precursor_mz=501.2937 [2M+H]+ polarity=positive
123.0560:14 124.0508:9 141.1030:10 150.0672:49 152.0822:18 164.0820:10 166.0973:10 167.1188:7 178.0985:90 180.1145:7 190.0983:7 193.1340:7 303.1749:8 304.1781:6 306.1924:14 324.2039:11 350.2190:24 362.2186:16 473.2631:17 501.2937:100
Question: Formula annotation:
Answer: C12H18N4O2
Question: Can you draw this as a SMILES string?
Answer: CCOc1cc(N2CC(NC3COC3)C2)ncn1
Question: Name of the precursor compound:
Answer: 1-(6-ethoxypyrimidin-4-yl)-N-(oxetan-3-yl)azetidin-3-amine
Question: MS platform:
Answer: Bruker timsTOF Pro 2
Question: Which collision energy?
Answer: 40 eV
Question: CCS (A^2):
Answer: 216.6
